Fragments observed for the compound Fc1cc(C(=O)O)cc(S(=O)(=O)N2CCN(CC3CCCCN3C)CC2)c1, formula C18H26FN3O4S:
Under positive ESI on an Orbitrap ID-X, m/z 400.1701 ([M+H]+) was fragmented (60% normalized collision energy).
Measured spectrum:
Peak,Mass,Intensity
1,44.0494,3
2,55.0540,3
3,58.0649,42
4,70.0648,7
5,81.0696,2
6,84.0805,4
7,112.1118,100
